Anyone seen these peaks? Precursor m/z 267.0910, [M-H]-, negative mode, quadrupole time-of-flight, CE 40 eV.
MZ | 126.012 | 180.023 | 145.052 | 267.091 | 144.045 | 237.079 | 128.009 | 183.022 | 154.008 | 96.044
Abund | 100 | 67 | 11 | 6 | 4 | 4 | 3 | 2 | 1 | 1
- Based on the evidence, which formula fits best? C13H17ClN2O2
- List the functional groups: amide, tertiary amine, benzene ring, morpholine, aryl chloride
- Any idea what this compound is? N-(3-chlorophenyl)-2-(morpholin-4-yl)propanamide
- What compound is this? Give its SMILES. CC(C(=O)Nc1cccc(Cl)c1)N1CCOCC1
